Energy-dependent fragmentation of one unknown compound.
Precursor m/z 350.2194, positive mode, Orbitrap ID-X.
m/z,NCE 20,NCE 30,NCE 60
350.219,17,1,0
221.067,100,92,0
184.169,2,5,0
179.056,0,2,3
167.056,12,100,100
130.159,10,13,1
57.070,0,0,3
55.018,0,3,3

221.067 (C9H9N4O3+) is most intense at low collision energy but is overtaken by 167.056 (C6H7N4O2+) at high collision energy.
1. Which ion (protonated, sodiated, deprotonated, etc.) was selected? [M+H]+
2. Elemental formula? C17H27N5O3
3. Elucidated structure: CC(C)CN(CC(C)C)C(=O)CCn1c(=O)c2[nH]cnc2n(C)c1=O
